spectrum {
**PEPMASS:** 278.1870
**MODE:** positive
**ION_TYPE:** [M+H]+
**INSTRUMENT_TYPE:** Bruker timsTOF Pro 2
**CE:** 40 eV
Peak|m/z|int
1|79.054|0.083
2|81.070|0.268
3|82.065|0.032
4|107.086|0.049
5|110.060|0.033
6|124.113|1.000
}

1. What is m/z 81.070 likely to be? C6H9+
2. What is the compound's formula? C15H23N3O2
3. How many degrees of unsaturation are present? 6
4. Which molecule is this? N-[(3-ethyl-1,2-oxazol-5-yl)methyl]-octahydro-1H-indole-2-carboxamide
5. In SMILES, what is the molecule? C1CCC2CC(C(=O)NCc3cc(CC)no3)NC2C1
